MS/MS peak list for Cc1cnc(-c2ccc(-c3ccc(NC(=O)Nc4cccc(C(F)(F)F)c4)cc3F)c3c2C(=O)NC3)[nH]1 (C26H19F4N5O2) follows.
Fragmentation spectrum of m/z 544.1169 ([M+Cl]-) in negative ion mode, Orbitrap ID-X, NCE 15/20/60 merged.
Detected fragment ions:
ms2 = [(160.0375,97,"C7H5F3N-"),(231.0921,30,"C16H11N2-"),(258.1025,345),(283.0979,53,"C18H11N4-"),(284.0815,45),(299.0926,50),(301.1083,49),(321.1146,1000),(327.0879,30),(347.0934,575),(508.1382,772,"C26H18F4N5O2-"),(544.1146,82)]
